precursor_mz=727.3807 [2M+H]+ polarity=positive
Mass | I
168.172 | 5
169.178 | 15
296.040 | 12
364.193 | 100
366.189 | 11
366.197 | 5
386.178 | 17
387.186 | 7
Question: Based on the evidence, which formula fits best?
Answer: C20H29NO3S
Question: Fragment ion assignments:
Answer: 364.193 C20H30NO3S+
Question: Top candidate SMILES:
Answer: CC1CCN(C(=O)Cc2ccccc2S(C)(=O)=O)CC12CCCCC2
Question: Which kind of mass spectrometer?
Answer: Bruker timsTOF Pro 2
Question: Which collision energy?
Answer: 20/40/60 eV combined
Question: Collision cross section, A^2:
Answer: 251.7
